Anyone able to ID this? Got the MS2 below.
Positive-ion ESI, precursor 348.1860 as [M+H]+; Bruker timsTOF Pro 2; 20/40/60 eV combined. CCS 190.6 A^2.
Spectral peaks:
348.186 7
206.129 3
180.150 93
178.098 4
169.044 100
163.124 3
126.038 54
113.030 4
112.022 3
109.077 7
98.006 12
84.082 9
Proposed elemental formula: C17H25N5OS
What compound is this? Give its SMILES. CCn1cc(C2CCN(C(=O)NCC(C)c3nccs3)CC2)cn1
